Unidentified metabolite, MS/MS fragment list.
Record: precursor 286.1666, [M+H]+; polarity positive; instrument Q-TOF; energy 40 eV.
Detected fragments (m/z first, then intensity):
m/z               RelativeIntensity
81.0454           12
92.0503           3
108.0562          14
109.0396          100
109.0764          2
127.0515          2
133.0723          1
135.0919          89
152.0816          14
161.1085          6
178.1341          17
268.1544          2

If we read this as [M+H]+, the neutral should be 286.1666 - 1.0073 = 285.1593 Da.
Within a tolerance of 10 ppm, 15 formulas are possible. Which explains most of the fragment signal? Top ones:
C15H19N5O +1.3 ppm, 99%
C12H20FN5O2 -2.7 ppm, 99%
C13H24N3O2P -4.5 ppm, 99%
Parsimony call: C15H19N5O (+1.3 ppm, RDBE 9) beats C12H20FN5O2, which covers the fragments equally but needs more heteroatom kinds.
Going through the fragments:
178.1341 C10H16N3+, loss of C5H4N2O
161.1085 C10H13N2+, loss of C5H7N3O
152.0816 C7H10N3O+, loss of C8H10N2
135.0919 C8H11N2+, loss of C7H9N3O
109.0396 C5H5N2O+, loss of C10H15N3
108.0562 C5H6N3+, loss of C10H14N2O
81.0454 C4H5N2+, loss of C11H15N3O
For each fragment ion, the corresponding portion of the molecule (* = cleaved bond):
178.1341 *N1CCN(c2cc(C)ccn2)CC1
161.1085 *CCN(CC*)c1cc(C)ccn1
109.0396 *C(=O)c1c[nH]c(C)n1
81.0454 *c1c[nH]c(C)n1
The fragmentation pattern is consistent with Cc1ccnc(N2CCN(C(=O)c3c[nH]c(C)n3)CC2)c1, formula C15H19N5O.
